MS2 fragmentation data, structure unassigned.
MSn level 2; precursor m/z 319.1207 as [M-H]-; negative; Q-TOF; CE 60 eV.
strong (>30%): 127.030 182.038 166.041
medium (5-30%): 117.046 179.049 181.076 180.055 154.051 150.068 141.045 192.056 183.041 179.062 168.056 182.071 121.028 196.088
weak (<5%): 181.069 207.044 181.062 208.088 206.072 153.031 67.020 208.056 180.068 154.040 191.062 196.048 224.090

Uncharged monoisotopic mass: 320.1273. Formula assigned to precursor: C18H15N4O2-. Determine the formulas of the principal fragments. 192.056 C12H6N3-, 182.038 C10H4N3O-, 181.076 C12H9N2-, 180.055 C11H6N3-, 179.062 C12H7N2-, 168.056 C10H6N3-, 166.041 C10H4N3-, 150.068 C7H8N3O-. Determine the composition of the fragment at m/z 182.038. C10H4N3O-. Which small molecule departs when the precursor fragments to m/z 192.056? C6H9NO2. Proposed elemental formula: C18H16N4O2. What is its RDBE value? 13. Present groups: amide, nitrile, benzene ring, furan, pyrazole. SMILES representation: CCCc1c(NC(=O)c2ccco2)cnn1-c1cccc(C#N)c1. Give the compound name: N-[1-(3-cyanophenyl)-5-propyl-1H-pyrazol-4-yl]furan-2-carboxamide.
